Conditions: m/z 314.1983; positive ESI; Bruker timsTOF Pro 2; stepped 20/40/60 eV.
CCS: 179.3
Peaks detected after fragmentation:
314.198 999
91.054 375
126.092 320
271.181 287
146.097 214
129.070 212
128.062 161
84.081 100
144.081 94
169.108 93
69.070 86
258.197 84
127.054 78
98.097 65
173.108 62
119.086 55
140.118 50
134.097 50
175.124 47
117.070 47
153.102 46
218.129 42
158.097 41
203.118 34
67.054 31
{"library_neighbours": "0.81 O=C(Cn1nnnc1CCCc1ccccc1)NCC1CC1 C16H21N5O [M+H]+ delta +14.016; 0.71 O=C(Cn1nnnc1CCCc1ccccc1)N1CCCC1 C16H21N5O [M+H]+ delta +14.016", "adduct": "[M+H]+", "neutral_mass": "313.1903", "candidate_formulas": "C14H24FN5O2 (-1.2 ppm), C17H23N5O (+2.4 ppm), C16H27NO5 (+6.7 ppm), C14H29F2NO2S (+7.4 ppm); 16 CHNOPSFCl formulas within 10 ppm", "formula": "C17H23N5O", "fragments": "126.092 C7H12NO+; 98.097 C6H12N+; 91.054 C7H7+; 84.081 C5H10N+; 69.070 C5H9+", "smiles": "O=C(Cn1nnnc1CCCc1ccccc1)NCC1CCC1"}
